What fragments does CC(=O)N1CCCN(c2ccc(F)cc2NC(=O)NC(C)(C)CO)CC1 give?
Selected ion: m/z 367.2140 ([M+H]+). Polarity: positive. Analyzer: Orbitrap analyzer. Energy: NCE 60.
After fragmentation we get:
165.0457 100 C8H6FN2O+
58.0649 64 C3H8N+
56.0493 37 C3H6N+
100.0754 33 C5H10NO+
193.0772 30 C10H10FN2O+
137.0508 26 C7H6FN2+
126.0911 23 C7H12NO+
179.0615 16 C9H8FN2O+
139.0664 13 C7H8FN2+
165.0816 9 C9H10FN2+
236.1195 9 C12H15FN3O+
235.0879 8 C12H12FN2O2+
